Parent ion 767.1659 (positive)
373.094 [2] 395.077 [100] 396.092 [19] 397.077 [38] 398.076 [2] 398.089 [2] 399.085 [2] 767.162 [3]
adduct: [2M+Na]+
formula: C19H17ClN2O4
instrument: Bruker timsTOF Pro 2
collision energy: 20 eV
ccs: 246.0
